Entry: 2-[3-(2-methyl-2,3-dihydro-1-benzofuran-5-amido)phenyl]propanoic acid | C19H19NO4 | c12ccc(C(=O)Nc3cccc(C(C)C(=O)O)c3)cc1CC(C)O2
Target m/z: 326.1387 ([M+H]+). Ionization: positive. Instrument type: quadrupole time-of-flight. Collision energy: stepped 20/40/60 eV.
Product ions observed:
Peak: 105.0707 / 83 = C8H9+ | Peak: 133.0657 / 63 = C9H9O+ | Peak: 146.0609 / 55 = C9H8NO+ | Peak: 161.0609 / 839 = C10H9O2+ | Peak: 280.1348 / 999 = C18H18NO2+ | Peak: 326.1399 / 105 = C19H20NO4+
